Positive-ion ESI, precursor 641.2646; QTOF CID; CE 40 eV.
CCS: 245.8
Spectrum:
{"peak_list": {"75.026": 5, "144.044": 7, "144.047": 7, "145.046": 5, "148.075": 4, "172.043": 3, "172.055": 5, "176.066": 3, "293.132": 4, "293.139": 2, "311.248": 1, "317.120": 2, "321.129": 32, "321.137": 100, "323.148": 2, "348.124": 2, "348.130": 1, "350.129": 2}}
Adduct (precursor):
[2M+H]+
So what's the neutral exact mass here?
320.1273
Fragment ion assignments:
148.075 C9H10NO+, 144.044 C9H6NO+
Propose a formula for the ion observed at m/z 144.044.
C9H6NO+
Formula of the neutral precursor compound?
C18H16N4O2
Substructures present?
amide; phenol; benzene ring
Structural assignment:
c1cc(C(=O)N2CCCc3cccc(O)c32)cc(-n2ccnn2)c1
